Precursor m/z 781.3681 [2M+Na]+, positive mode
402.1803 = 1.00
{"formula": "C22H25N3O3", "rdbe": "12", "instrument": "Bruker timsTOF Pro 2", "collision_energy": "40 eV", "ccs": "258.2"}
